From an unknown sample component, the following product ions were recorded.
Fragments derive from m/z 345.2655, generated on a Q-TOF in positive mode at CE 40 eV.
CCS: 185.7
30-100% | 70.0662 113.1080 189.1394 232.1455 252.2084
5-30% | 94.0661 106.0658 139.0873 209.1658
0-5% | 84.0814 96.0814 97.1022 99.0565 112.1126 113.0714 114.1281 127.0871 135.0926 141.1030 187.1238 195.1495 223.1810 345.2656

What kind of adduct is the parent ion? [M+H]+. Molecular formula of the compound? C20H32N4O. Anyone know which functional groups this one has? tertiary amine, urea, pyridine, piperidine. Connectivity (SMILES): O=C(NC1CCCCCC1)NC1CCN(CCc2ccncc2)CC1.
